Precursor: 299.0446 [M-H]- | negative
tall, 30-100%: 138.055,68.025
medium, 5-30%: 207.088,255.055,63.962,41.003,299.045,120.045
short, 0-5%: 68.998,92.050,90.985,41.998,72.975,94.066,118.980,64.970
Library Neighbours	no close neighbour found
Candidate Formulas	C18H11ClF2 (+0.5 ppm), C8H14FN2O7P (-1.3 ppm), C8H9ClF4N6 (+1.8 ppm), C10H12N4O5S (-3.2 ppm), C10H9FN4O6 (+4.2 ppm); 34 CHNOPSFCl formulas within 5 ppm
Formula	C10H12N4O5S
Fragments	207.088 C9H11N4O2-; 138.055 C7H8NO2-; 68.025 C2H2N3-
Diagnostic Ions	41.998 = cyanate
Class	Amino acids, peptides, and analogues
Groups	carboxylic acid, lactam, sulfone
Smiles	CC1(Cn2ccnn2)C(C(=O)O)N2C(=O)CC2S1(=O)=O
Name	Tazobactam
Instrument	Orbitrap ID-X
Collision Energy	merged NCE 15/20/60
